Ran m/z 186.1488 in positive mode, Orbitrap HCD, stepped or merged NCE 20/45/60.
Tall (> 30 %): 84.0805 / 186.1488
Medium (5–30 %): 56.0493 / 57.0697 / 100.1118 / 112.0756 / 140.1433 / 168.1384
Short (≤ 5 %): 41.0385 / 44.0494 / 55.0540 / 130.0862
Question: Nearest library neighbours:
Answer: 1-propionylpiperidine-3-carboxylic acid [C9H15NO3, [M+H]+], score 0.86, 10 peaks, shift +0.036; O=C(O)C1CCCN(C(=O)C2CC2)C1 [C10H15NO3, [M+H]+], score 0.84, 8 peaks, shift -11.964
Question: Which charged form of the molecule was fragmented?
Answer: [M+H]+
Question: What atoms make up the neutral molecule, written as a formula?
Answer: C10H19NO2
Question: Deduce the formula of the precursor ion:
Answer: C10H20NO2+
Question: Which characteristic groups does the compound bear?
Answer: carboxylic acid; tertiary amine; piperidine
Question: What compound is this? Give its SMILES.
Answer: C1C(C(=O)O)CCCN1CC(C)C
